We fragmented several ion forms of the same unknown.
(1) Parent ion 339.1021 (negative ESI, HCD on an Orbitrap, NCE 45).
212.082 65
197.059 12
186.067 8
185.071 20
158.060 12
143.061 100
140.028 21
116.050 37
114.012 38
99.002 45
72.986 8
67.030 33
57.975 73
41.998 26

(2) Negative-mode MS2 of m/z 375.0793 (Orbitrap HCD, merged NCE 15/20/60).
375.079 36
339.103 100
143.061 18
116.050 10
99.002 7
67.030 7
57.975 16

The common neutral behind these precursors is 340.1094 from 339.1021 as [M-H]-; 340.1099 from 375.0793 as [M+Cl]-.
1. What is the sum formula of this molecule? C16H16N6OS
2. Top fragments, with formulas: from the [M-H]- precursor, 212.082 C12H10N3O-; 143.061 C9H7N2-; 116.050 C8H6N-; 114.012 C3H4N3S-; 99.002 C3H3N2S-
3. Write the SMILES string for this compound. Cc1nnc(N2CC(NC(=O)c3cccc(-n4cccn4)c3)C2)s1
